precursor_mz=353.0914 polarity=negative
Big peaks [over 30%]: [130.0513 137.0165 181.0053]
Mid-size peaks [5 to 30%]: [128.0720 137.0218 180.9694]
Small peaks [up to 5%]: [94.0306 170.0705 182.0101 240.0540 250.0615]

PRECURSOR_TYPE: [M-H]-
Formula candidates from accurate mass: C15H25ClFO2PS (+0.4 ppm), C16H19ClN2O5 (+1.2 ppm), C9H17Cl2FN10 (-3.4 ppm); 108 CHNOPSFCl formulas within 10 ppm
Which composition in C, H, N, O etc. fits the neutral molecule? C16H19ClN2O5
In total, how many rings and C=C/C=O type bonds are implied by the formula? 8
Give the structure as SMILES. N(C(C)=O)C(CC(=O)N1CCOCC1C(=O)O)c1ccc(Cl)cc1
Instrument: Bruker timsTOF Pro 2
Which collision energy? 40 eV
Collision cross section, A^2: 181.0
